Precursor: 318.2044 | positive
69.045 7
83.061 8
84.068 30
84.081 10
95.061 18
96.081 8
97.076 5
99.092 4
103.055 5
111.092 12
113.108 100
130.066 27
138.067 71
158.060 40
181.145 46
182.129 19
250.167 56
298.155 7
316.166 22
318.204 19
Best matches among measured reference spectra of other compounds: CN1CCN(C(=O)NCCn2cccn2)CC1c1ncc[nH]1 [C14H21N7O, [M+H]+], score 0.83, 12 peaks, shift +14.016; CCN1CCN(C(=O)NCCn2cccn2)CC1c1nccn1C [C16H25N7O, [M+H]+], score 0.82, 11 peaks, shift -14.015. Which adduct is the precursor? [M+H]+. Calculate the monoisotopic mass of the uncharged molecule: 317.1964. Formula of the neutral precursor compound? C15H23N7O. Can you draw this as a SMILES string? CCN1CCN(C(=O)NCCn2cccn2)CC1c1ncc[nH]1. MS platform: Bruker timsTOF Pro 2. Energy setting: stepped 20/40/60 eV. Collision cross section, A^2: 172.1.
